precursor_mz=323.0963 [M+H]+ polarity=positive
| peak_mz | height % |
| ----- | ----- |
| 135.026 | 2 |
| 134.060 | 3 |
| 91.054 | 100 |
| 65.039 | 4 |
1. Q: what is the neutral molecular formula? C17H14N4OS
2. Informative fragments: 91.054 = benzyl/tropylium
3. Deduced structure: COc1ccccc1-c1nnc2sc(Cc3ccccc3)nn12
4. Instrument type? Orbitrap ID-X
5. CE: 60% (normalized)
